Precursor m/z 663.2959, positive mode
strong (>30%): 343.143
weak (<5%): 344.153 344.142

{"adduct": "[2M+Na]+", "formula": "C17H21FN2O3", "instrument": "Bruker timsTOF Pro 2", "collision_energy": "20 eV", "ccs": "256.6"}
